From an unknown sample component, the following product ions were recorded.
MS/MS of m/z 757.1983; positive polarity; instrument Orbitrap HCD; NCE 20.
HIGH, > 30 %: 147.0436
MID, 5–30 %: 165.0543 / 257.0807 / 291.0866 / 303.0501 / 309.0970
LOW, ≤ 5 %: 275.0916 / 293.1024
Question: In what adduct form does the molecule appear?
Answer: [M+H]+
Question: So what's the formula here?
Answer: C36H36O18
Question: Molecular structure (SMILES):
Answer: CC1OC(Oc2c(-c3ccc(O)c(O)c3)oc3cc(O)cc(O)c3c2=O)C(OC2OC(COC(=O)C=Cc3ccc(O)cc3)C(O)C(O)C2O)C(O)C1O
Question: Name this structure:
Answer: Quercetin 3-O-[2''-O-(6'''-O-p-coumaroyl)-b-D-glucopyranosyl]-a-L-rhamnopyranoside
